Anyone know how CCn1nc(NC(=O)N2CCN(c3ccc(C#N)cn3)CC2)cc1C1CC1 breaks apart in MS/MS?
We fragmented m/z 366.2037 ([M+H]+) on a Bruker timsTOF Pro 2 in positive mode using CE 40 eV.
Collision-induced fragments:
tall (over 30%): 150.067; 178.098
medium (5 to 30%): 122.035
short (up to 5%): 146.071
